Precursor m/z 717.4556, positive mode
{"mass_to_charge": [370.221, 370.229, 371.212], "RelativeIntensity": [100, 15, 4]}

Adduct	[2M+Na]+
Neutral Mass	347.2321
Formula	C18H29N5O2
Fragments	370.221 C18H29N5NaO2+
Instrument	Bruker timsTOF Pro 2
Collision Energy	20 eV
Ccs	260.2
